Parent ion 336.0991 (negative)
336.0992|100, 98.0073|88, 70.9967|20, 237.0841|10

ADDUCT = [M-H]-
FORMULA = C16H17F2N3OS
GROUPS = amide; tertiary amine; benzene ring; pyrrolidine; thiazole; aryl fluoride
SMILES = Cc1ncsc1C(=O)NC1CCN(C)C1c1ccc(F)c(F)c1
NAME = N-[2-(3,4-difluorophenyl)-1-methylpyrrolidin-3-yl]-4-methyl-1,3-thiazole-5-carboxamide
INSTRUMENT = Bruker timsTOF Pro 2
COLLISION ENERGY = 20 eV
CCS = 176.9
